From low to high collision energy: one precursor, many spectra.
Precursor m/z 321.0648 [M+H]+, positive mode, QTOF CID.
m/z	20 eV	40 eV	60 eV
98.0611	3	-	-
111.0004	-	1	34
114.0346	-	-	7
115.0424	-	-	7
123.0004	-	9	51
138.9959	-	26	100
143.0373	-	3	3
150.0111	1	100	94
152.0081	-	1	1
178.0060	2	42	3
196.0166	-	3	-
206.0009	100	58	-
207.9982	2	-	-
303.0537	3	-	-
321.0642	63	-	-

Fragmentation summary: 206.0009 C10H5ClNO2+; 178.0060 C9H5ClNO+; 150.0111 C8H5ClN+; 111.0004 C6H4Cl+. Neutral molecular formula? C15H13ClN2O4. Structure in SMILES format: O=C(O)C1CCN(C(=O)c2ncoc2-c2ccccc2Cl)C1.
